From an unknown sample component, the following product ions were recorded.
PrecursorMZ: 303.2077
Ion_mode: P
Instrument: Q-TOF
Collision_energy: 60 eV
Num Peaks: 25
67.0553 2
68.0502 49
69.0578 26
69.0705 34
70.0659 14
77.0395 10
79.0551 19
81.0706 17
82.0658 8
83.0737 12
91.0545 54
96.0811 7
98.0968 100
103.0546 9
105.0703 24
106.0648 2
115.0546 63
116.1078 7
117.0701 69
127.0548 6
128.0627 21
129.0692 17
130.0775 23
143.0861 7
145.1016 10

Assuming [M+H]+, subtracting the adduct gives 303.2077 - 1.0073 = 302.2004 Da for the neutral.
Formula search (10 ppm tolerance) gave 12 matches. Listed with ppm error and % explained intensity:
C15H27FN2O3 -0.5 ppm, 49%
C11H26N8S +1.0 ppm, 61%
C18H26N2O2 +3.3 ppm, 97%
C11H23FN8O +8.4 ppm, 70%
C13H24F2N6 -8.7 ppm, 71%
Fragment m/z 116.1078 (C6H14NO+) is derivable from C18H26N2O2 only; C13H24F2N6 lacks the atoms for it.
Selected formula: C18H26N2O2 (error +3.3 ppm, RDBE 7).
How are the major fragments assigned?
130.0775 C10H10+, loss of C8H17N2O2
117.0701 C9H9+, loss of C9H18N2O2
115.0546 C9H7+, loss of C9H20N2O2
105.0703 C8H9+, loss of C10H18N2O2
98.0968 C6H12N+, loss of C12H15NO2
91.0545 C7H7+, loss of C11H20N2O2; benzyl/tropylium
69.0705 C5H9+, loss of C13H18N2O2
69.0578 C4H7N+, loss of C14H20NO2
68.0502 C4H6N+, loss of C14H21NO2
Candidate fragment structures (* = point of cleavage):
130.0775 *CC1Cc2ccccc2C1
117.0701 *C1Cc2ccccc2C1
115.0546 *C1Cc2ccccc2C1
105.0703 *Cc1ccccc1C*
ID: CC(O)C1CCN(C(=O)NCCC2Cc3ccccc3C2)C1  FORMULA: C18H26N2O2
Stereo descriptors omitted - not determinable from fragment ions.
